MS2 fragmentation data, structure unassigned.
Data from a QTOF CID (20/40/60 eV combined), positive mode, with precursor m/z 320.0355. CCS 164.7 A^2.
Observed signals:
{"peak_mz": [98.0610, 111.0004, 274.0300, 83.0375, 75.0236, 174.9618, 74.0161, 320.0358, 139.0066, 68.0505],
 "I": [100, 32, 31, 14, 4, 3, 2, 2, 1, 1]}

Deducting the [M+H]+ adduct from the precursor gives 320.0355 - 1.0073 = 319.0282 Da.
At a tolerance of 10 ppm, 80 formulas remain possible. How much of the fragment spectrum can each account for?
C9H8F2N5O4P +0.1 ppm, 100%
C12H14ClNO5S +0.3 ppm, 100%
C11H14NO6PS +0.9 ppm, 100%
C10H10FN3O6S +2.5 ppm, 100%
C10H13N3O5S2 -4.5 ppm, 100%
Product-ion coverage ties C12H14ClNO5S with C10H13N3O5S2; formula assigned as C12H14ClNO5S (+0.3 ppm, RDBE 6).
Main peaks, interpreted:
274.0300 C11H13ClNO3S+, loss of formic acid (or H2O + CO) (CH2O2)
111.0004 C6H4Cl+, loss of C6H11NO5S
98.0610 C5H8NO+, loss of C7H7ClO4S
83.0375 C4H5NO+, loss of C8H10ClO4S
75.0236 C6H3+, loss of C6H12ClNO5S
Fragment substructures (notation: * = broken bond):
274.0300 *C1(OC)CCN(S(=O)(=O)c2cccc(Cl)c2)C1
111.0004 *c1cccc(Cl)c1
98.0610 *N1CCC(*)(OC)C1
75.0236 *c1cccc(*)c1
Formula C12H14ClNO5S - structure COC1(C(=O)O)CCN(S(=O)(=O)c2cccc(Cl)c2)C1.
